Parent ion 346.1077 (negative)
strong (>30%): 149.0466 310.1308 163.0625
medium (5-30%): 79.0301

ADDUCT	[M+Cl]-
CANDIDATE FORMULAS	C16H17N5O2 (+0.2 ppm), C8H19ClFN9O (-0.7 ppm), C16H25NOS2 (+1.7 ppm), C10H23Cl2N7 (-2.9 ppm), C13H18FN5O3 (-3.4 ppm); 13 CHNOPSFCl formulas within 5 ppm
FORMULA	C16H17N5O2
FRAGMENTS	310.1308 C16H16N5O2-, 163.0625 C7H7N4O-, 149.0466 C6H5N4O-
SMILES	Cc1ccc(NC(=O)Cn2cnc3c(cnn3C)c2=O)cc1C
NAME	N-(3,4-dimethylphenyl)-2-{1-methyl-4-oxo-1H,4H,5H-pyrazolo[3,4-d]pyrimidin-5-yl}acetamide
INSTRUMENT	Orbitrap ID-X, MSn scans merged into one pseudo-MS2
COLLISION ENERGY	merged NCE 15/20/40/60
